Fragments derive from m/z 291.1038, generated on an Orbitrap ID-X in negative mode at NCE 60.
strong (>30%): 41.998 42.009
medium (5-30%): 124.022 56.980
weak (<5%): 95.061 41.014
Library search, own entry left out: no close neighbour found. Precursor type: [M-H]-. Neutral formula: C12H16N6OS. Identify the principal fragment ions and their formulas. 124.022 C6H6NS-; 41.998 CNO-. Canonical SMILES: N(C(=O)c1csc(C2CC2)n1)C(c1nn[nH]n1)C(C)C.
